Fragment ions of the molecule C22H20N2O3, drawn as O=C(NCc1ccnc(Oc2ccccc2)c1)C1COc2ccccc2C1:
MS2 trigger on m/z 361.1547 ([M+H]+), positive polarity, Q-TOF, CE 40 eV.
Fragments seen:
105.070 (39), 133.065 (50), 156.082 (43), 172.076 (13), 184.076 (32), 201.103 (88), 255.113 (100), 361.155 (59)
